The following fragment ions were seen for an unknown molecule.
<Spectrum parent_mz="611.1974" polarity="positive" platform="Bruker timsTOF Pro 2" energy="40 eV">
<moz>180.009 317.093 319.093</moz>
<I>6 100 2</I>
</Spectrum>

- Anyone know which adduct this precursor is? [2M+Na]+
- Neutral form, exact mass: 294.1038
- What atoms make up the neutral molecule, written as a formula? C14H18N2O3S
- Putative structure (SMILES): O=C(O)C1C2CCCC2CN1C(=O)CCc1cscn1
